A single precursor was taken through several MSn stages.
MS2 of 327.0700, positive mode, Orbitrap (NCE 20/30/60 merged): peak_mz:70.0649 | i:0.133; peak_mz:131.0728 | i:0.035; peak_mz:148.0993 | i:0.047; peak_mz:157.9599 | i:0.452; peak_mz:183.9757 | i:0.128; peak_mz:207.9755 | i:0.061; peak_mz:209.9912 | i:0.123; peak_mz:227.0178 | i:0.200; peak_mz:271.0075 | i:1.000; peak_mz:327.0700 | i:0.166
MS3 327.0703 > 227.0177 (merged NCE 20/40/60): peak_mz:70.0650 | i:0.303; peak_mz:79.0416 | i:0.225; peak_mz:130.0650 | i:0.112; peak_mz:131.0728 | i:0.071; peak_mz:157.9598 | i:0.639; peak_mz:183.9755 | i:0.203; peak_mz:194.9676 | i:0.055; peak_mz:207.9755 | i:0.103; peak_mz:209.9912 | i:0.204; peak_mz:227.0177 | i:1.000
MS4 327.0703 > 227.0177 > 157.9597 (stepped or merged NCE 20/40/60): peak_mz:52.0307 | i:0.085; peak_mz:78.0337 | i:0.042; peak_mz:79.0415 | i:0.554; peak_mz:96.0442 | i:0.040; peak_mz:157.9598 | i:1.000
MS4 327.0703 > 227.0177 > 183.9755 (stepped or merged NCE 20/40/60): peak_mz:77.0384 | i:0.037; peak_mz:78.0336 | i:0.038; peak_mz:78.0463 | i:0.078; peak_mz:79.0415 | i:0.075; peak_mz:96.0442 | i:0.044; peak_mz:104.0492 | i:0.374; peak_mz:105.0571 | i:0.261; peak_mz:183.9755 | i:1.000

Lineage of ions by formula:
C14H20BrN2O2+ -(C5H8O2)-> C9H12BrN2+ -(C4H7N)-> C5H5BrN+
C14H20BrN2O2+ -(C5H8O2)-> C9H12BrN2+ -(C2H5N)-> C7H7BrN+
adduct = [M+H]+
formula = C14H19BrN2O2
name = (R)-tert-butyl 2-(5-bromopyridin-3-yl)pyrrolidine-1-carboxylate
smiles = CC(C)(C)OC(=O)N1CCCC1c1cncc(Br)c1
